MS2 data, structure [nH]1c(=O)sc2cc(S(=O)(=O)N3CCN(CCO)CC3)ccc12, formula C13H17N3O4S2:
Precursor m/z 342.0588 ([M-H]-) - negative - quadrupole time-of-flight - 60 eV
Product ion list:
148.994	1.00
105.988	0.19
164.988	0.06
104.980	0.05
CCS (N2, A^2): 189.1
